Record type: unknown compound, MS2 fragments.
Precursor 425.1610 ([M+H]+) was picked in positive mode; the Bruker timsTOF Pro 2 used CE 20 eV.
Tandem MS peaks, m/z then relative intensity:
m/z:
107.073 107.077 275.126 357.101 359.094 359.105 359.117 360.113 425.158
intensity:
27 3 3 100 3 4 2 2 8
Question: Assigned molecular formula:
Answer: C22H24N4O3S
Question: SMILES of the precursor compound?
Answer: c1(C(=O)Nc2ccnn2C(C)C2CC2)cccc(S(=O)(=O)N(C)c2ccccc2)c1
